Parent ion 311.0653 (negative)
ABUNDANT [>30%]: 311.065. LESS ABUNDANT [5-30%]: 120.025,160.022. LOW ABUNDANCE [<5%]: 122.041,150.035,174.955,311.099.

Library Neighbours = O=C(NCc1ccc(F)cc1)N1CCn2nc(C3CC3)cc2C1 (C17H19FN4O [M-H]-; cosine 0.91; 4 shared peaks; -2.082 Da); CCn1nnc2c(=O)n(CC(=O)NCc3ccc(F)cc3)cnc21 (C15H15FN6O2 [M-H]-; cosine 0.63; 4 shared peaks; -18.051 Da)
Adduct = [M-H]-
Formula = C17H13FN2OS
Precursor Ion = C17H12FN2OS-
Fragments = 160.022 C9H6NS-
Smiles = O=C(NCc1ccc(F)cc1)c1ccc(-c2ccsc2)nc1
Name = N-[(4-FLUOROPHENYL)METHYL]-6-(THIOPHEN-3-YL)PYRIDINE-3-CARBOXAMIDE
Instrument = Orbitrap ID-X
Collision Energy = NCE 20%
